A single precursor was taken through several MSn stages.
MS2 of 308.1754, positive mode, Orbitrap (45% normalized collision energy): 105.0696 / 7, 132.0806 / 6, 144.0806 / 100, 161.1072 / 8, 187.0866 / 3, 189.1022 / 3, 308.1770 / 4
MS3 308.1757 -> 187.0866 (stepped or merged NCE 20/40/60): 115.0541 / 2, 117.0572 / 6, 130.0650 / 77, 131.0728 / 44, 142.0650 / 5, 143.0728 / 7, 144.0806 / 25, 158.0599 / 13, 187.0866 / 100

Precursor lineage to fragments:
C19H22N3O+ -(C8H11N)-> C11H11N2O+
How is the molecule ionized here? [M+H]+
What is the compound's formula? C19H21N3O
Molecular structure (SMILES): CC(NC(=O)N1CCC2Cc3ncccc3C21)c1ccccc1
